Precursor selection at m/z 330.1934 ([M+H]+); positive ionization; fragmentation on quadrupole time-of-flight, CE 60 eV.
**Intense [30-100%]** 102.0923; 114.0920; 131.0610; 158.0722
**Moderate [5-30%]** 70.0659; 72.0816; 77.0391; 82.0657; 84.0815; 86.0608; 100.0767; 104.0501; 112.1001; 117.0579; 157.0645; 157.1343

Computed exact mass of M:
329.1852
Which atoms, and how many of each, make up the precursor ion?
C17H24N5O2+
What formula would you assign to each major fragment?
158.0722 C9H8N3+; 131.0610 C8H7N2+; 114.0920 C6H12NO+; 112.1001 C6H12N2+; 102.0923 C5H12NO+; 86.0608 C4H8NO+; 84.0815 C5H10N+; 82.0657 C5H8N+
Assignment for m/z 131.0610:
C8H7N2+
Which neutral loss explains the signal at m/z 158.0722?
C8H16N2O2
Diagnostic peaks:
77.0391 = phenyl
Provide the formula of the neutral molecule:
C17H23N5O2
Rings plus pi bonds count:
9
Which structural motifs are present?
lactam, methoxy, tertiary amine, benzene ring
Compound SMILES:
c1cccc(-n2ncnc2CN2CCCN(CCOC)C(=O)C2)c1
